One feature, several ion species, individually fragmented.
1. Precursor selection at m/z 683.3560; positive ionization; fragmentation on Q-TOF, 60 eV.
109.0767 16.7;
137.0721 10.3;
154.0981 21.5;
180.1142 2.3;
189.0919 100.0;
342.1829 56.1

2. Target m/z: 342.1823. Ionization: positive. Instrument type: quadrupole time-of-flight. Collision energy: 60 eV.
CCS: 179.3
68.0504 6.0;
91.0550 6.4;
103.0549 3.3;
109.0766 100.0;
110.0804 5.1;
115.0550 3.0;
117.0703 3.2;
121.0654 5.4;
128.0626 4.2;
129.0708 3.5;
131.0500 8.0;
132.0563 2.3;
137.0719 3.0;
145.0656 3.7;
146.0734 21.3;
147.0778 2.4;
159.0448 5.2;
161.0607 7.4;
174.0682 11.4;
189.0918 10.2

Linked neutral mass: 341.1744 from 683.3560 as [2M+H]+, 341.1750 from 342.1823 as [M+H]+
formula: C19H23N3O3
fragments: from the [2M+H]+ precursor, 342.1829 C19H24N3O3+; 189.0919 C12H13O2+; 154.0981 C7H12N3O+; 137.0721 C7H9N2O+; 109.0767 C6H9N2+
smiles: COc1ccc2oc(C(C)NC(=O)Cc3c(C)n[nH]c3C)c(C)c2c1
